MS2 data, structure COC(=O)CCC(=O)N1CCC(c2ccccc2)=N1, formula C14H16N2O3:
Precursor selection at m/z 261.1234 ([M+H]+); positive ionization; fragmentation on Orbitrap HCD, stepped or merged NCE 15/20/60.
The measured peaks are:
261.1239:145[C14H17N2O3+] 229.0977:999[C13H13N2O2+] 173.0709:24[C10H9N2O+] 147.0918:107[C9H11N2+] 130.0652:643[C9H8N+] 118.0649:59[C8H8N+] 115.0391:112[C5H7O3+] 105.0444:80[C6H5N2+] 95.0489:391 87.0438:35[C4H7O2+] 84.0441:48[C4H6NO+] 77.0384:100[C6H5+] 56.0493:25[C3H6N+] 55.0177:88[C3H3O+] 53.0384:24
